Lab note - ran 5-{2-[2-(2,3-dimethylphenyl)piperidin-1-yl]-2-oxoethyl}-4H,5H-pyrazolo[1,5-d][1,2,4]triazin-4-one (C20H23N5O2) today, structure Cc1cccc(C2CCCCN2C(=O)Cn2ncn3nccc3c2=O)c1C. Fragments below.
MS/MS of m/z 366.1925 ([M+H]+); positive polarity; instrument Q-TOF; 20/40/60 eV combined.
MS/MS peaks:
149.047 100
95.025 35
173.133 30
177.042 30
190.160 26
119.086 10
366.193 7
145.102 2
218.064 2
